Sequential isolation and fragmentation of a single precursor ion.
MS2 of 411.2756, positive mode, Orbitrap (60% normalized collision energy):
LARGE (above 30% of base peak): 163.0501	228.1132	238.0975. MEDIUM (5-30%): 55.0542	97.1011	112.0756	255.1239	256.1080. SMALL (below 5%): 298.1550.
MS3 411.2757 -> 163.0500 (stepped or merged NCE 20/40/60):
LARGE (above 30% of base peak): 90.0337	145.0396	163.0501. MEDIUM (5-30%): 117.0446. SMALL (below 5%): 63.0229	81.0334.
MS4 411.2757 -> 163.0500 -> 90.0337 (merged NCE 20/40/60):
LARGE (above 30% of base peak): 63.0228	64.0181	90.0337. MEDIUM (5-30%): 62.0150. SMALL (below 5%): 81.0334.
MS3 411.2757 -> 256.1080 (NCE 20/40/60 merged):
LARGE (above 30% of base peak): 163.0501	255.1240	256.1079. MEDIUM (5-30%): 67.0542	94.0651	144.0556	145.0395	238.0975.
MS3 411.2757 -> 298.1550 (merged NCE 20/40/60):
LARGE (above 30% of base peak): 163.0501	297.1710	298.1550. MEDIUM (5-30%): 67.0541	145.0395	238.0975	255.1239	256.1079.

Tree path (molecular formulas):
C24H35N4O2+ -(C10H21N)-> C14H14N3O2+
C24H35N4O2+ -(C7H15N)-> C17H20N3O2+
Fragmented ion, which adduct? [M+H]+
What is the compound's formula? C24H34N4O2
Connectivity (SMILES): CCCOc1nc2ccccc2nc1N1CCCC(C(=O)NC2CCCCC2C)C1
